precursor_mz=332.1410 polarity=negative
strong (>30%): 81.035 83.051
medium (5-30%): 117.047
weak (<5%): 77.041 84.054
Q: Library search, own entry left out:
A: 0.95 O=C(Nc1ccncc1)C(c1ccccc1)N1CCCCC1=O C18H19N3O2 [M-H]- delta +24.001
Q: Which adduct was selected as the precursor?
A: [M-H]-
Q: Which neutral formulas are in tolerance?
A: C12H21ClFN7O (+0.8 ppm), C20H19N3O2 (+1.6 ppm), C10H25F2N5OS2 (+4.3 ppm), C17H23N3O2S (-8.5 ppm); 47 CHNOPSFCl formulas within 10 ppm
Q: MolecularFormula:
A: C20H19N3O2
Q: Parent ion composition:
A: C20H18N3O2-
Q: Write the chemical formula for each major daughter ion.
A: 117.047 C7H5N2-, 83.051 C5H7O-, 81.035 C5H5O-, 77.041 C6H5-
Q: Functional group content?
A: amide, lactam, nitrile, benzene ring
Q: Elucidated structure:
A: N#Cc1cccc(NC(=O)C(c2ccccc2)N2CCCCC2=O)c1
Q: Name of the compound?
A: N-(3-cyanophenyl)-2-(2-oxopiperidin-1-yl)-2-phenylacetamide
Q: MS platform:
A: Bruker timsTOF Pro 2
Q: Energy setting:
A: 60 eV
Q: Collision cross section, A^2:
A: 185.3
